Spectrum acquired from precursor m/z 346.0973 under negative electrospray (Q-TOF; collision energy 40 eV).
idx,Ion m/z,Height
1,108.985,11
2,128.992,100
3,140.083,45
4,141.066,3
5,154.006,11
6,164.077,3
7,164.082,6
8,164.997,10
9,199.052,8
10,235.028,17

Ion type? [M+HCOO]-
Neutral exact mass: 301.0993
Precursor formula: C14H18ClFN3O4-
Assigned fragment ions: 235.028 C11H8ClN2O2-; 141.066 C6H9N2O2-; 140.083 C6H10N3O-; 128.992 C6H3ClF-; 108.985 C6H2Cl-
Which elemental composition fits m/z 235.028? C11H8ClN2O2-
Single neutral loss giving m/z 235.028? C3H10FNO2
Which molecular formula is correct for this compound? C13H17ClFN3O2
Rings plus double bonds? 6
Which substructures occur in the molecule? amide; urea; benzene ring; aryl fluoride; aryl chloride
Give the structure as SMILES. CC(NC(=O)NCc1ccc(Cl)cc1F)C(=O)N(C)C
